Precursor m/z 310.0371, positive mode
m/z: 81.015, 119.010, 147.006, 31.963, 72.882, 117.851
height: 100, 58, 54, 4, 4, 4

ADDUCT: [M+H]+
CANDIDATE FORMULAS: C13H12Cl2F3N (-0.2 ppm), C11H13F2NO3S2 (-2.2 ppm), C11H10F3NO4S (+5.0 ppm); 69 CHNOPSFCl formulas within 10 ppm
FORMULA: C11H10F3NO4S
PRECURSOR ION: C11H11F3NO4S+
SMILES: O=C(O)C1CCN(S(=O)(=O)c2ccc(F)c(F)c2F)C1
INSTRUMENT: Bruker timsTOF Pro 2
COLLISION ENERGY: 60 eV
CCS: 153.2
